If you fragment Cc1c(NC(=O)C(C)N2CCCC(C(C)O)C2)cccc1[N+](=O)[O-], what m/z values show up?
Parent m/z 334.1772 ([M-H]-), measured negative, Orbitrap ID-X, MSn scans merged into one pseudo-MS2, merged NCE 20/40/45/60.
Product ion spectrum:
41.9984 : 0.39 "CNO-"; 44.9980 : 0.05; 45.9933 : 0.82 "NO2-"; 51.0239 : 0.04 "C4H3-"; 70.0298 : 0.05 "C3H4NO-"; 82.0662 : 0.12 "C5H8N-"; 133.0407 : 0.04 "C7H5N2O-"; 138.0924 : 0.82 "C8H12NO-"; 148.0403 : 0.61 "C8H6NO2-"; 151.0510 : 0.41 "C7H7N2O2-"; 161.0357 : 0.07 "C8H5N2O2-"; 162.0926 : 0.31 "C10H12NO-"; 187.0511 : 0.10 "C10H7N2O2-"; 188.0590 : 0.14 "C10H8N2O2-"; 316.1663 : 0.09 "C17H22N3O3-"; 334.1771 : 1.00 "C17H24N3O4-"
